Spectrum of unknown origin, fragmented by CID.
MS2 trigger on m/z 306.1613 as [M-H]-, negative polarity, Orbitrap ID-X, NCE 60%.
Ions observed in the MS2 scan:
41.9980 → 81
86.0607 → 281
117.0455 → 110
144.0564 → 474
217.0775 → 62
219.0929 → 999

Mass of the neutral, [M-H]- basis: 306.1613 + 1.0073 = 307.1686 Da
Candidates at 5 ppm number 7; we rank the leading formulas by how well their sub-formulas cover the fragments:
C19H21N3O +0.4 ppm, 100%
C11H25N5O3S +2.5 ppm, 95%
C9H19F2N9O +1.7 ppm, 71%
C11H22F5N3O +0.9 ppm, 67%
The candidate C19H21N3O wins on explained fragment intensity; error +0.4 ppm, RDBE 11.
Annotated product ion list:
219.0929 C15H11N2-, loss of C4H9NO
217.0775 C15H9N2-, loss of C4H11NO
144.0564 C8H6N3-, loss of C11H14O
117.0455 C7H5N2-, loss of C12H15NO
86.0607 C4H8NO-, loss of C15H12N2
41.9980 CNO-, loss of C18H20N2; cyanate
Verdict: CC(C)C(=O)NC(Cc1ccccc1)c1nc2ccccc2[nH]1 (formula C19H21N3O).
